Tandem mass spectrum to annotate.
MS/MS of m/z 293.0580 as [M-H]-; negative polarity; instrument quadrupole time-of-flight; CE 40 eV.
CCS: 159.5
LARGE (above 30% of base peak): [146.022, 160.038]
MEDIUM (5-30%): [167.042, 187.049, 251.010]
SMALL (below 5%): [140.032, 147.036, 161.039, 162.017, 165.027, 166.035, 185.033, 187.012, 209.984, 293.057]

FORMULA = C11H13F3N2O2S
SMILES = c1nc(C(F)(F)F)ccc1S(=O)(=O)NC1CC(C)C1
